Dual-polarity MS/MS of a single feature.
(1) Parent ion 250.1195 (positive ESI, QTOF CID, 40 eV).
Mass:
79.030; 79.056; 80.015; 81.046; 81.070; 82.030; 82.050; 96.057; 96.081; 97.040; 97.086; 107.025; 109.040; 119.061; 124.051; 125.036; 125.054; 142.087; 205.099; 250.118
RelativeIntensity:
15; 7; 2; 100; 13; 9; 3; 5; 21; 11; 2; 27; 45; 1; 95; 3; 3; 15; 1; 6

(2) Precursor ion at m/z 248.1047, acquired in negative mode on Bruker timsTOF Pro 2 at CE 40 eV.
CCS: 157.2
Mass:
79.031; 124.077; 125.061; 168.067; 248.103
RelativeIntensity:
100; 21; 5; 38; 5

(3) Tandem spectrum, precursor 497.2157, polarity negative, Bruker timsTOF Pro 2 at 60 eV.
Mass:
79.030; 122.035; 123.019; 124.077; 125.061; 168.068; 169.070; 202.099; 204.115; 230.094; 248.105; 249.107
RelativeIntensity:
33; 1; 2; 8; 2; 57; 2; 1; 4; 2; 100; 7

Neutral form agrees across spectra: 249.1122 from 250.1195 as [M+H]+, 249.1120 from 248.1047 as [M-H]-, 249.1115 from 497.2157 as [2M-H]-.
Suggest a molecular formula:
C12H15N3O3
Top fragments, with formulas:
from the [M-H]- precursor, 168.067 C8H10NO3-; 125.061 C7H9O2-; 124.077 C7H10NO-; 79.031 C4H3N2-
Annotated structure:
c1cnncc1C(=O)NC1CCC(C(=O)O)CC1
